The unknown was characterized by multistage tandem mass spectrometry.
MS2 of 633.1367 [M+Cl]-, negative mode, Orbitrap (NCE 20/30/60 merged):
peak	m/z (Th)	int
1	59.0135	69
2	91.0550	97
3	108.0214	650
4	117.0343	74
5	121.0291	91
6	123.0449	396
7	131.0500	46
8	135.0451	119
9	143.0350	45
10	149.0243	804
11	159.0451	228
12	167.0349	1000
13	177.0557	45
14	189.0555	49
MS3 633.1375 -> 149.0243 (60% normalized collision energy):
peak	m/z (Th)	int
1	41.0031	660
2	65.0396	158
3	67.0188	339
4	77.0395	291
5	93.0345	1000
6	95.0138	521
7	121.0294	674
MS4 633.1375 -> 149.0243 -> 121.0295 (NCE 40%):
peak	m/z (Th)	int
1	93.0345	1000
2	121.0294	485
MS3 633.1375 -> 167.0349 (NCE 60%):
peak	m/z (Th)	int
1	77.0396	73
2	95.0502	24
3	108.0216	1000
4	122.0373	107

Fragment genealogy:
C30H30ClO13- -(C22H25ClO10)-> C8H5O3- -(CO)-> C7H5O2-
C30H30ClO13- -(C22H23ClO9)-> C8H7O4-
{"formula": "C30H30O13", "class": "Lipids and lipid-like molecules / Saccharolipids", "name": "Jacaglabroside b", "smiles": "O=C1C=CC(O)(CC(=O)OCC2OC(OC(=O)CC3(O)C=CC(=O)C=C3)C(OC(=O)Cc3ccccc3)C(O)C2O)C=C1"}
